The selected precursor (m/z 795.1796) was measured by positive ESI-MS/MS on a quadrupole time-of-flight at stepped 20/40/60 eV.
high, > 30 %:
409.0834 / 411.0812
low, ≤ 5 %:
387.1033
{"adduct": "[2M+Na]+", "formula": "C19H16ClFN4O2"}
